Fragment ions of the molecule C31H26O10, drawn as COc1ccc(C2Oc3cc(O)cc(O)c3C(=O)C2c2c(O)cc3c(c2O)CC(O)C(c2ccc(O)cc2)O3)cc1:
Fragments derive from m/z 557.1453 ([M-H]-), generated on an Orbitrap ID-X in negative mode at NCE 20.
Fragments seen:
- major [30-100%]: 431.111; 125.024
- moderate [5-30%]: 557.144
- minor [0-5%]: 273.075
